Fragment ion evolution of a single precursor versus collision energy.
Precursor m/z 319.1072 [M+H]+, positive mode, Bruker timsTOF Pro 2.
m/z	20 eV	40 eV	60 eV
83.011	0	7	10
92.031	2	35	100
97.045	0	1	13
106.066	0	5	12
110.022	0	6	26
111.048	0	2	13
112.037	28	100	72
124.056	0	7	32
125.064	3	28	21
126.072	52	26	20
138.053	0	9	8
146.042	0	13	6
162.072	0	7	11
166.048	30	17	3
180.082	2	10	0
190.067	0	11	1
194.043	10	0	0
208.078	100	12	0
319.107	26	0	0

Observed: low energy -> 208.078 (C11H11FNO2+) base peak; high energy -> 92.031 (C3H4F2N+) base peak.
Question: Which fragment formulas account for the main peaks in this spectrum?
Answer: 208.078 C11H11FNO2+; 166.048 C6H7F3NO+; 126.072 C7H9FN+; 124.056 C7H7FN+; 112.037 C3H5F3N+; 111.048 C6H6FN+; 110.022 C3H3F3N+; 106.066 C7H8N+
Question: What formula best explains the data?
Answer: C14H14F4N2O2
Question: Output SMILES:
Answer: Cc1ccc(F)c(NC(=O)C2CC(=O)N(CC(F)(F)F)C2)c1
